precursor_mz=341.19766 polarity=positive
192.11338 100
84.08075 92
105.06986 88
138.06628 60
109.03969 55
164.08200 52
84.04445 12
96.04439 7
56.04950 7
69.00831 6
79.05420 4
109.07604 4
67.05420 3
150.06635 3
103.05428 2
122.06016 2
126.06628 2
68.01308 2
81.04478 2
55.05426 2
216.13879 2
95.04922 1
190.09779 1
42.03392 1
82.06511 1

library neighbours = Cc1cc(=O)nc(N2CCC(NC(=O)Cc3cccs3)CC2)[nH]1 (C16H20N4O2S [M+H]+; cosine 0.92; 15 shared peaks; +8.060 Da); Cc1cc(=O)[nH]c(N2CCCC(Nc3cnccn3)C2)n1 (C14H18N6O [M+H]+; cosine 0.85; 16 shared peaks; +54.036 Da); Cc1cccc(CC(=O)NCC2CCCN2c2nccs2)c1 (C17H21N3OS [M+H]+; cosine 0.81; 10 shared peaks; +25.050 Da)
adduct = [M+H]+
candidate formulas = C10H26FN8O2P (+1.0 ppm), C19H24N4O2 (+1.3 ppm), C16H25FN4O3 (-2.0 ppm), C19H32OS2 (+2.7 ppm), C18H29ClN2O2 (-4.0 ppm); 18 CHNOPSFCl formulas within 5 ppm
formula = C19H24N4O2
precursor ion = C19H25N4O2+
fragments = 192.11338 C10H14N3O+, 164.08200 C8H10N3O+, 138.06628 C6H8N3O+, 109.03969 C5H5N2O+, 105.06986 C8H9+, 96.04439 C5H6NO+, 84.08075 C5H10N+, 84.04445 C4H6NO+
smiles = Cc1ccc(CC(=O)NC2CCCN(c3nc(C)cc(=O)[nH]3)C2)cc1
instrument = Orbitrap ID-X
collision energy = NCE 60%
